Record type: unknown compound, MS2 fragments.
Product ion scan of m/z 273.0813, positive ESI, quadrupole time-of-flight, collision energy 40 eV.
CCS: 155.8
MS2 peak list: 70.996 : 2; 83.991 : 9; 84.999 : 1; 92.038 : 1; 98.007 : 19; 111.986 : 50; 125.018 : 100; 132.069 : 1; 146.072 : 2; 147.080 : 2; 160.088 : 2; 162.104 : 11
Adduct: [M+H]+
Formula: C13H12N4OS
Smiles: CN(C(=O)c1cscn1)c1nc2ccccc2n1C
Name: N-methyl-N-(1-methyl-1H-1,3-benzodiazol-2-yl)-1,3-thiazole-4-carboxamide
